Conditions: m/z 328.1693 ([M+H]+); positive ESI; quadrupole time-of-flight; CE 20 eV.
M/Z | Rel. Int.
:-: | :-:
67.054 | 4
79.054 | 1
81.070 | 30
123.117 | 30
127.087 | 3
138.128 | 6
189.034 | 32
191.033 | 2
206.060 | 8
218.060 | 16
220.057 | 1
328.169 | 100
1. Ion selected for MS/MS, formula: C15H26N3O3S+
2. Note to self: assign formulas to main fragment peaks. 138.128 C9H16N+; 123.117 C9H15+; 81.070 C6H9+; 67.054 C5H7+
3. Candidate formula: C15H25N3O3S
4. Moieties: methoxy; sulfonamide; piperidine; pyrazole
5. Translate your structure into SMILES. COCCn1cc(S(=O)(=O)N2CCCC3CCCCC32)cn1
